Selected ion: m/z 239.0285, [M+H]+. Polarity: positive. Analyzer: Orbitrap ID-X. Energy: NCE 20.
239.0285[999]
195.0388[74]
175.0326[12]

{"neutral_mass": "238.0212", "candidate_formulas": "C10H7FN2O2S (0.0 ppm), C5H10F3O5P (-2.4 ppm), C8H9F2O4P (+2.4 ppm), C5H8ClFN6S (+3.6 ppm), C13H6N2OS (+4.8 ppm); 15 CHNOPSFCl formulas within 5 ppm", "formula": "C10H7FN2O2S", "precursor_ion": "C10H8FN2O2S+", "name": "2-fluoro-4-[(1,3-thiazol-2-yl)amino]benzoic acid", "smiles": "O=C(O)c1ccc(Nc2nccs2)cc1F"}
